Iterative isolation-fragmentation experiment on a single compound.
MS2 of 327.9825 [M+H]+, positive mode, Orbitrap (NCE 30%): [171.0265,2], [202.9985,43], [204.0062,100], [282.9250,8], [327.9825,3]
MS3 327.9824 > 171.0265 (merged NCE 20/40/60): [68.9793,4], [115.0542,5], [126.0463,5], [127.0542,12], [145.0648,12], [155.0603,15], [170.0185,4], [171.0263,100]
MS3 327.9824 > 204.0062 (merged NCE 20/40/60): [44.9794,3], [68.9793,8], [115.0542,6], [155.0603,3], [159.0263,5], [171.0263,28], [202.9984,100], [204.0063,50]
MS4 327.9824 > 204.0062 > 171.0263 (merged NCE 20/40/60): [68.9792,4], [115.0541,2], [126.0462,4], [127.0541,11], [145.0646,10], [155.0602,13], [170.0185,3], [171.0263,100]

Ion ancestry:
C13H15BrNS2+ -(C2H7BrN)-> C11H8S2+ -(HS)-> C11H7S+
{"formula": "C13H14BrNS2", "smiles": "c1(Br)ccc(Sc2ccccc2CN(C)C)s1"}
